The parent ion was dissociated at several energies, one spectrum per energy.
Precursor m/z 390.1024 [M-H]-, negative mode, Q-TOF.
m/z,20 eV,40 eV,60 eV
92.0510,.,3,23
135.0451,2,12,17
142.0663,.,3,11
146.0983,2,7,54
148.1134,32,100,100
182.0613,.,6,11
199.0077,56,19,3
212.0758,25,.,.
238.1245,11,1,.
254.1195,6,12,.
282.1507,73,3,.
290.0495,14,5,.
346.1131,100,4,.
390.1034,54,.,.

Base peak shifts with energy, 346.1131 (C18H20NO4S-) first, then 148.1134 (C10H14N-) at the top of the ramp.
{"formula": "C19H21NO6S", "name": "2-(N-butyl-2,3-dihydro-1,4-benzodioxine-6-sulfonamido)benzoic acid", "smiles": "CCCCN(c1ccccc1C(=O)O)S(=O)(=O)c1ccc2c(c1)OCCO2"}
